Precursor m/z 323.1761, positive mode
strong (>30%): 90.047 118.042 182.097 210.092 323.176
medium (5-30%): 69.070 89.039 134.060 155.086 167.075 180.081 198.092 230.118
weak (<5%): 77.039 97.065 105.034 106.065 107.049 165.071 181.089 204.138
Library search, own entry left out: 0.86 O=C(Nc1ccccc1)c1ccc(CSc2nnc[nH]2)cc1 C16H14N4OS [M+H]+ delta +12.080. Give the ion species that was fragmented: [M+H]+. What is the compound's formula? C20H22N2O2. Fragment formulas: 230.118 C14H16NO2+; 210.092 C14H12NO+; 182.097 C13H12N+; 167.075 C12H9N+; 134.060 C8H8NO+; 118.042 C8H6O+; 90.047 C7H6+; 89.039 C7H5+. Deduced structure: O=C(Nc1ccccc1)c1ccc(CNC(=O)C2CCCC2)cc1. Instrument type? Bruker timsTOF Pro 2. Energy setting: 20/40/60 eV combined. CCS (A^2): 190.8.
